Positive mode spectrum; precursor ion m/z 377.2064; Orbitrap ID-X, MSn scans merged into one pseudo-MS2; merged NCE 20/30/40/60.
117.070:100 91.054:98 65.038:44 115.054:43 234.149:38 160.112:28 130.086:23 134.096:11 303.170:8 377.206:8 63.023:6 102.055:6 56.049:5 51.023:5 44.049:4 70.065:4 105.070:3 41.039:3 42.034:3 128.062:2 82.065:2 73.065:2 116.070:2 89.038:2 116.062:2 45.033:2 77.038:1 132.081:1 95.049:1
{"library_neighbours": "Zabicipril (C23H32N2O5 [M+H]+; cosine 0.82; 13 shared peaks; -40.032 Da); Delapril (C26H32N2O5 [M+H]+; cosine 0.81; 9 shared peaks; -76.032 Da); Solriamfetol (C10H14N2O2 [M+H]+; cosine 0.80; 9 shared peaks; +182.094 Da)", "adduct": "[M+H]+", "neutral_mass": "376.1998", "candidate_formulas": "C16H32F3O4P (+0.2 ppm), C20H28N2O5 (-1.9 ppm), C20H34ClFOS (-3.1 ppm); 30 CHNOPSFCl formulas within 5 ppm", "formula": "C20H28N2O5", "precursor_ion": "C20H29N2O5+", "fragments": "234.149 C14H20NO2+; 117.070 C9H9+; 115.054 C9H7+; 91.054 C7H7+; 65.038 C5H5+", "class": "Organic acids and derivatives > Carboxylic acids and derivatives > Amino acids, peptides, and analogues", "smiles": "CCOC(=O)C(CCc1ccccc1)NC(C)C(=O)N1CCCC1C(=O)O", "name": "enalapril"}
